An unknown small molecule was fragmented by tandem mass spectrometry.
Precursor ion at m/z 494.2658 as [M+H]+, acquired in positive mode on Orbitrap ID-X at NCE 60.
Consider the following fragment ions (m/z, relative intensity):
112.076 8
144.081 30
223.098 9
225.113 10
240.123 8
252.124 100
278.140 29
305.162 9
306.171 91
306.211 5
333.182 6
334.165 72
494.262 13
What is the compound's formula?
C29H31N7O
Give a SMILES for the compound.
Cc1nnc(N2CCC(C(=O)NCCc3c[nH]c4ccccc34)CC2)c2nn(-c3ccccc3)c(C)c12
State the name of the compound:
1-{3,4-DIMETHYL-2-PHENYL-2H-PYRAZOLO[3,4-D]PYRIDAZIN-7-YL}-N-[2-(1H-INDOL-3-YL)ETHYL]PIPERIDINE-4-CARBOXAMIDE
